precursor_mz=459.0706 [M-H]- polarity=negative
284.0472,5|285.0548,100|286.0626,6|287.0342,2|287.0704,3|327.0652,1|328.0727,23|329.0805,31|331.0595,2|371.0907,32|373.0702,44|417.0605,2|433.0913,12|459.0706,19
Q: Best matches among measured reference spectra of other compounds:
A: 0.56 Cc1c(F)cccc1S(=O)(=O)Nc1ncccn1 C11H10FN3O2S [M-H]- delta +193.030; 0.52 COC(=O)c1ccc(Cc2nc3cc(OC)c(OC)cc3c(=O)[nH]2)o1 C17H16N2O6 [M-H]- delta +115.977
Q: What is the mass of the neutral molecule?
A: 460.0794
Q: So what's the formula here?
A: C25H16O9
Q: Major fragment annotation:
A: 373.0702 C22H13O6-; 371.0907 C23H15O5-; 329.0805 C21H13O4-
Q: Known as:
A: 5-Carboxyfluorescein diacetate
Q: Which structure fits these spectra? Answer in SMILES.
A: CC(=O)Oc1ccc2c(c1)Oc1cc(OC(C)=O)ccc1C21OC(=O)c2cc(C(=O)O)ccc21
Q: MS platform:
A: Orbitrap ID-X
Q: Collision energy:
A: merged NCE 20/30/60
